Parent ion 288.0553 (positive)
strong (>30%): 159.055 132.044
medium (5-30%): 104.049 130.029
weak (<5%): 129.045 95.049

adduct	[M+H]+
candidate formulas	C12H15ClNO3P (+0.8 ppm), C7H12F2N3O5P (-0.8 ppm), C12H9N5O2S (+1.1 ppm), C7H4F3N9O (-3.7 ppm); 21 CHNOPSFCl formulas within 5 ppm
formula	C12H9N5O2S
smiles	O=C(Cn1ncc2ccccc2c1=O)Nc1nncs1
instrument	Orbitrap ID-X
collision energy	60% (normalized)
